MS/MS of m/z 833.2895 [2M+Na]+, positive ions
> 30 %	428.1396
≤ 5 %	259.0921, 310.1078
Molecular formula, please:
C23H20FN3O3
Composition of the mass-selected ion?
C46H40F2N6NaO6+
RDBE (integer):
15
Instrument:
Bruker timsTOF Pro 2
Which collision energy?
20/40/60 eV combined
Collision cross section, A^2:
282.2
